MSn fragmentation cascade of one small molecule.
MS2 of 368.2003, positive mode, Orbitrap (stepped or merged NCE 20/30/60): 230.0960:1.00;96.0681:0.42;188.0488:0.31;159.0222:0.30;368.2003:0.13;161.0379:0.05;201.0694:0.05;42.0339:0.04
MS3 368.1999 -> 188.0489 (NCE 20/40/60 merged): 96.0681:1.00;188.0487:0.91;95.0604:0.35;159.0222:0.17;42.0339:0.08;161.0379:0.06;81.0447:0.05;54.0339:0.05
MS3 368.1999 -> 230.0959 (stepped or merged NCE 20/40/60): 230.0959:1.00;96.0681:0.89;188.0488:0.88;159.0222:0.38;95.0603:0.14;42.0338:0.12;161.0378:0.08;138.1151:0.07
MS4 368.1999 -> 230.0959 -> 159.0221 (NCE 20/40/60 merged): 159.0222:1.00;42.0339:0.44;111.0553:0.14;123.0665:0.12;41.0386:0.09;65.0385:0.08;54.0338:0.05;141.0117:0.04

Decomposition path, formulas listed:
C18H30N3O3S+ -(C12H20O)-> C6H10N3O2S+
C18H30N3O3S+ -(C9H14O)-> C9H16N3O2S+ -(C4H9N)-> C5H7N2O2S+
1. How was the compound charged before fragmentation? [M+H]+
2. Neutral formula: C18H29N3O3S
3. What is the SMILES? Cc1nn(C(C)C)c(C)c1S(=O)(=O)N1CC2(CCOCC2)C1C1CC1
4. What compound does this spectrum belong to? 1-cyclopropyl-2-{[3,5-dimethyl-1-(propan-2-yl)-1H-pyrazol-4-yl]sulfonyl}-7-oxa-2-azaspiro[3.5]nonane
